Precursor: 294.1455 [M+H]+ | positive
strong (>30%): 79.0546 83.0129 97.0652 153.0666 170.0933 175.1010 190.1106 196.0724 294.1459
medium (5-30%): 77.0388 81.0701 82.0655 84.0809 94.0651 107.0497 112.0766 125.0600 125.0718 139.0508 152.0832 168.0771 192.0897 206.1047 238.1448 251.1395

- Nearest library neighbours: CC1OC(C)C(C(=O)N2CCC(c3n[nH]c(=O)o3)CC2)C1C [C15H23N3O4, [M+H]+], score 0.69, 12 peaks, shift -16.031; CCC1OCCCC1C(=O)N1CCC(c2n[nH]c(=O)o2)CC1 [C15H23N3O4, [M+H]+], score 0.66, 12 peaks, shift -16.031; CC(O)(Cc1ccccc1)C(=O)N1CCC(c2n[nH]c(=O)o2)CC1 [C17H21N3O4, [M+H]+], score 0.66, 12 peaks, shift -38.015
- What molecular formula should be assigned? C14H19N3O4
- MS2 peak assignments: 196.0724 C8H10N3O3+; 175.1010 C11H13NO+; 170.0933 C7H12N3O2+; 153.0666 C7H9N2O2+; 139.0508 C6H7N2O2+; 97.0652 C6H9O+; 83.0129 C4H3O2+; 79.0546 C6H7+
- Which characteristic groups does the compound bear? amide; piperidine
- Proposed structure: C1CN(C(=O)C2C3CCCOC32)CCC1c1n[nH]c(=O)o1
- Which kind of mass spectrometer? Bruker timsTOF Pro 2
- CE: 40 eV
- Collision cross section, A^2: 168.3
